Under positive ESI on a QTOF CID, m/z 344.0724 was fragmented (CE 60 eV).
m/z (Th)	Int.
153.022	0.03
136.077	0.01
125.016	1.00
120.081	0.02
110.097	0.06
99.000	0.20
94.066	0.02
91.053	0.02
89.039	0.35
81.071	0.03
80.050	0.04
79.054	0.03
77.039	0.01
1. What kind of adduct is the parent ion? [M+H]+
2. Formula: C15H18ClNO4S
3. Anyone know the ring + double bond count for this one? 7
4. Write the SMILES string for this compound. Cc1cc(S(=O)(=O)N2CC(C(=O)O)C(C3CC3)C2)ccc1Cl
